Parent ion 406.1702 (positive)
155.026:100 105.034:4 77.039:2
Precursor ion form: [M+H]+
State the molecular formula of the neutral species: C21H25ClFN3O2
Identify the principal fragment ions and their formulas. 155.026 C8H8ClO+
Lost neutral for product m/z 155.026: C13H18FN3O
What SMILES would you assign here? COc1ccc(CNCCC(=O)N2CCN(c3ccc(F)cc3)CC2)cc1Cl
Putative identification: 3-{[(3-chloro-4-methoxyphenyl)methyl]amino}-1-[4-(4-fluorophenyl)piperazin-1-yl]propan-1-one
Instrument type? Bruker timsTOF Pro 2
Energy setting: 40 eV
CCS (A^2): 205.0
